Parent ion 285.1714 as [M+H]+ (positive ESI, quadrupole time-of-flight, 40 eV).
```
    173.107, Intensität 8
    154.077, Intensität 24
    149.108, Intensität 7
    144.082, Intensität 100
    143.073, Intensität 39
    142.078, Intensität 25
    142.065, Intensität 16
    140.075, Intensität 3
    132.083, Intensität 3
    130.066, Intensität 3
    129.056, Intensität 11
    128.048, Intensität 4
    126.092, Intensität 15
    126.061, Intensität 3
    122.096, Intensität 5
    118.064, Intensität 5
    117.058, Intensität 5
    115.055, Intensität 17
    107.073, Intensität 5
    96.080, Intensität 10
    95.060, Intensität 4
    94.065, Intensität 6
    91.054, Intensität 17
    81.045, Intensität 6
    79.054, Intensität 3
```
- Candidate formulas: C16H20N4O (+1.5 ppm), C12H25FO6 (+2.1 ppm), C15H24O5 (+6.2 ppm), C12H26ClFN2O2 (-9.0 ppm); 17 CHNOPSFCl formulas within 10 ppm
- Molecular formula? C16H20N4O
- Determine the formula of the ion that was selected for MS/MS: C16H21N4O+
- Major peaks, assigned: 126.092 C7H12NO+, 107.073 C7H9N+, 96.080 C6H10N+, 94.065 C6H8N+, 91.054 C7H7+, 79.054 C6H7+
- What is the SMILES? C12(CC1)CN(Cc1cn(-c3ccccc3C)nn1)CC2O
